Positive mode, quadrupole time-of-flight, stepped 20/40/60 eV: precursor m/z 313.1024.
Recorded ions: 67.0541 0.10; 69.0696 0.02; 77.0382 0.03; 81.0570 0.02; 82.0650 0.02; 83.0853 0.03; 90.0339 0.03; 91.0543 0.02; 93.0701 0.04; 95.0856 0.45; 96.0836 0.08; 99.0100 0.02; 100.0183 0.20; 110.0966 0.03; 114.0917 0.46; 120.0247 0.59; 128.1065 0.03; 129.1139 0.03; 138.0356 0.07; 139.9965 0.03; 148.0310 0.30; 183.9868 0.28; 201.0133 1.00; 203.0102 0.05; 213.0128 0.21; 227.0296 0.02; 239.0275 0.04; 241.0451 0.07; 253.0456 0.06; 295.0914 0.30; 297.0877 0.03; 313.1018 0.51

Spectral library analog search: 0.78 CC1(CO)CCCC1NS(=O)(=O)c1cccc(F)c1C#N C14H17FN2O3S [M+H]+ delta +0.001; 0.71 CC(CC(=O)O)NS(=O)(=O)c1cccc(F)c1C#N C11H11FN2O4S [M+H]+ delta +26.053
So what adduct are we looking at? [M+H]+
Exact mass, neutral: 312.0944
Candidate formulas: C11H18F2N2O4S (-1.3 ppm), C14H17FN2O3S (+2.3 ppm), C25H12 (+3.9 ppm), C12H19F2O5P (+4.2 ppm); 55 CHNOPSFCl formulas within 10 ppm
Empirical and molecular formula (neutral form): C14H17FN2O3S
Deduced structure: N1(S(=O)(=O)c2cccc(F)c2C#N)CC(CO)CCC1C
